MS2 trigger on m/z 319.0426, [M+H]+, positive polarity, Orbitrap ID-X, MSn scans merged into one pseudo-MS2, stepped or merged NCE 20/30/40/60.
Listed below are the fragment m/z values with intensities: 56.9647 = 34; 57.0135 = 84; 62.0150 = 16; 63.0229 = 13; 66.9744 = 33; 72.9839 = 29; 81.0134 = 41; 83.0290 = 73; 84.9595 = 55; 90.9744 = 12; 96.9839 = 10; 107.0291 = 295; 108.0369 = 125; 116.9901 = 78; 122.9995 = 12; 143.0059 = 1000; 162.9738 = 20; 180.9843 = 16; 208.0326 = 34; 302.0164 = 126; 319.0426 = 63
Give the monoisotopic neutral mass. 318.0354
Give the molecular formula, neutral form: C11H12ClFN4O2S
What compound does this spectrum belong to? 2-{1-[(3-chloro-4-fluorophenyl)methyl]-1H-1,2,3-triazol-4-yl}ethane-1-sulfonamide
Output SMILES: NS(=O)(=O)CCc1cn(Cc2ccc(F)c(Cl)c2)nn1
